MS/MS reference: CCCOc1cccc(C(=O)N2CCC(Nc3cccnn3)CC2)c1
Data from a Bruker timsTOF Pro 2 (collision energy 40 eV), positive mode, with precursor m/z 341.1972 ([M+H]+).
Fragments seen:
93.034 : 8 C6H5O+; 121.029 : 27 C7H5O2+; 135.081 : 15 C9H11O+; 163.076 : 100 C10H11O2+
CCS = 185.4
